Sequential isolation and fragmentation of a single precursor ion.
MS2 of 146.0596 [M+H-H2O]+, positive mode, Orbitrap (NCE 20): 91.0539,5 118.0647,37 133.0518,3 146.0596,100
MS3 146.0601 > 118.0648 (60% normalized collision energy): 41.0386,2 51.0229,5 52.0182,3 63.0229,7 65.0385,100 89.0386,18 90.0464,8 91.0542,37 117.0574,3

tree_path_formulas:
C9H8NO+ -(CO)-> C8H8N+
MolecularFormula:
C9H9NO2
2D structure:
O=C(O)c1cccc2c1NCC2
